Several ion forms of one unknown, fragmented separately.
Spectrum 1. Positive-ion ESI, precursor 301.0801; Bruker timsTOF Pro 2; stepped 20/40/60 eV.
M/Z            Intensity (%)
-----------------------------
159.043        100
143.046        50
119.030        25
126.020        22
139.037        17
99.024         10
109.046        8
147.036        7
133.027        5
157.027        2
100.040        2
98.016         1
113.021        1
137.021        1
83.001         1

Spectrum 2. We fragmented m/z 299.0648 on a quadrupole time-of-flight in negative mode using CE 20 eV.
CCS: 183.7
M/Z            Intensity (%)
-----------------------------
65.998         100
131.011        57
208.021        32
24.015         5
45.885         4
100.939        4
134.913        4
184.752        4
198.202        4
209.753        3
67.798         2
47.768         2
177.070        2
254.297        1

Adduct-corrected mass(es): 300.0728 from 301.0801 as [M+H]+, 300.0721 from 299.0648 as [M-H]-.
1. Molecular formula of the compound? C13H11F3N2O3
2. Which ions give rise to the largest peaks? from the [M+H]+ precursor, 159.043 C8H6F3+; 143.046 C5H7N2O3+; 133.027 C6H4F3+; 126.020 C5H4NO3+
3. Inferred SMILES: COc1cc(C(=O)NC(C)c2cc(F)c(F)c(F)c2)on1
